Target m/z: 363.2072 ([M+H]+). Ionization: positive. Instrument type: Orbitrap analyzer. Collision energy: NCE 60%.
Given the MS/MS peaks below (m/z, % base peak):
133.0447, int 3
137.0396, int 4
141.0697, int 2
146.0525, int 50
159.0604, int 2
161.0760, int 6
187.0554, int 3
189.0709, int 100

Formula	C20H27FN2O3
Smiles	Cc1cc(F)ccc1-c1ccc(CNCC(C)(O)CN2CCOCC2)o1
